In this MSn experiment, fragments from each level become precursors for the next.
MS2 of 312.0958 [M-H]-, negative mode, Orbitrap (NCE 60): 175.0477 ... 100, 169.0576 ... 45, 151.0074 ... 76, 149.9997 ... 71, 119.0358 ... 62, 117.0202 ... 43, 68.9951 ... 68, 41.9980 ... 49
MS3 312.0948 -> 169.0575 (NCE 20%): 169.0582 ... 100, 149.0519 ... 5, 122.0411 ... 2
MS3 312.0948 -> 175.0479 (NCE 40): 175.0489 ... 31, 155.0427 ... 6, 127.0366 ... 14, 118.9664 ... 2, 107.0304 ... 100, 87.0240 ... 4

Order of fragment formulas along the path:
C14H13F3N3O2- -(C6H6FNO2)-> C8H7F2N2-
C14H13F3N3O2- -(C7H7NO2)-> C7H6F3N2-
Q: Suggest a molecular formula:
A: C14H14F3N3O2
Q: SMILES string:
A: O=C(Cn1nc(C(F)(F)F)cc1C1CC1)NCc1ccco1
Q: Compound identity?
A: 2-[5-cyclopropyl-3-(trifluoromethyl)-1H-pyrazol-1-yl]-N-(2-furylmethyl)acetamide
